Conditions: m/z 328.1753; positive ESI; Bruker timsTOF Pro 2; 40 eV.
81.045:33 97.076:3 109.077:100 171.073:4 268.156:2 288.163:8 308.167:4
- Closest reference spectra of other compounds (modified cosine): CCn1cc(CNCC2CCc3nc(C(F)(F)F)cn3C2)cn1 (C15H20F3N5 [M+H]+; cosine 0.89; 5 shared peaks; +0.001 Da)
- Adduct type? [M+H]+
- Monoisotopic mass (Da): 327.1671
- What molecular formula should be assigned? C15H20F3N5
- Neutral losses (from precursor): FH (hydrogen fluoride) to 308.167
- Rings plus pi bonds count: 7
- SMILES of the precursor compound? CCn1nccc1CNCC1CCc2nc(C(F)(F)F)cn2C1
